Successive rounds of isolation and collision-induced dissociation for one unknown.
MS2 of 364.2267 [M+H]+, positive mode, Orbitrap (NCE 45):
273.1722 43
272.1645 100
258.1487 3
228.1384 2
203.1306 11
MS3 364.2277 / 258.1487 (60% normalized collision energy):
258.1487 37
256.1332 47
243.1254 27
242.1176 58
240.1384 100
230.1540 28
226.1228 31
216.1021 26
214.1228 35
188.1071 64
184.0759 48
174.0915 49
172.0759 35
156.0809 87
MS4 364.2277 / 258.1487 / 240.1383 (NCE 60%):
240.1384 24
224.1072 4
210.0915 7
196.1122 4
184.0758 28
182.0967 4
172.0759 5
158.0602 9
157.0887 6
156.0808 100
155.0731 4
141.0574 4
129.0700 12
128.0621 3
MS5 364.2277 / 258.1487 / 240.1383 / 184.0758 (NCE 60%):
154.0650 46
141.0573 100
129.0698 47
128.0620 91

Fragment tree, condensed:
C24H30NO2+, minus C8H10 gives C16H20NO2+, minus H2O gives C16H18NO+, minus C4H8 gives C12H10NO+
FORMULA	C24H29NO2
SMILES	CC1(C)CC(=O)C2=C(C1)NC1=C(C(=O)CC(C)(C)C1)C2Cc1ccccc1
